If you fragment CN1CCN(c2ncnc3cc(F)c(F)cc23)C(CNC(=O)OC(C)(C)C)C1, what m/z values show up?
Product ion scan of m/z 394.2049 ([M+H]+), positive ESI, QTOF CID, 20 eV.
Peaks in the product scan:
<mz_array>277.126 294.153 338.143 394.206</mz_array>
<intensity_array>25 88 100 31</intensity_array>
